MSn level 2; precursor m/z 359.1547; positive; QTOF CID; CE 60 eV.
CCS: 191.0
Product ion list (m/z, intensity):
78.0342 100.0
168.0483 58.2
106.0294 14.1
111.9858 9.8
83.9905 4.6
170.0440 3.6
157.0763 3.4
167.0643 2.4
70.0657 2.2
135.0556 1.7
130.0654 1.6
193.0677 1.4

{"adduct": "[M+H]+", "candidate_formulas": "C9H24FN8O2PS (+2.7 ppm), C18H22N4O2S (+3.0 ppm), C14H27FO7S (+3.5 ppm), C12H25Cl2FN6O (+6.5 ppm), C14H24F2O8 (+9.8 ppm); 77 CHNOPSFCl formulas within 10 ppm", "formula": "C18H22N4O2S", "precursor_ion": "C18H23N4O2S+", "fragments": "168.0483 C8H10NOS+, 106.0294 C6H4NO+, 78.0342 C5H4N+", "smiles": "CC(C)(C)c1nc(C(=O)NC2CCN(C(=O)c3ccccn3)C2)cs1", "name": "2-tert-butyl-N-[1-(pyridine-2-carbonyl)pyrrolidin-3-yl]-1,3-thiazole-4-carboxamide"}
